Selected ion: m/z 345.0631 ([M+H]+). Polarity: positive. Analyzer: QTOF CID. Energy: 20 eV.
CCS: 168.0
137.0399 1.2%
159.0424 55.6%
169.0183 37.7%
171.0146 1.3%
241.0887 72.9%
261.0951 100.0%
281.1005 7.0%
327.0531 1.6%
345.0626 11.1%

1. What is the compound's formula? C13H11F3N4O2S
2. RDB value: 9
3. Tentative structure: Cc1n[nH]c(NS(=O)(=O)Cc2ccccc2C(F)(F)F)c1C#N
